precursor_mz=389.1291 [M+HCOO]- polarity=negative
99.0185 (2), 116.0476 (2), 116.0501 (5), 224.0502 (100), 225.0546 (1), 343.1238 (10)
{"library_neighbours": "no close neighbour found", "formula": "C17H20N4O2S", "fragments": "343.1238 C17H19N4O2S-, 224.0502 C9H10N3O2S-, 116.0501 C8H6N-", "neutral_losses": "CH2O2 (formic acid from the adduct) to 343.1238", "smiles": "Cc1nc(C)c(CNC(=O)NCC(=O)N2CCc3ccccc32)s1", "instrument": "Bruker timsTOF Pro 2", "collision_energy": "20/40/60 eV combined", "ccs": "188.4"}
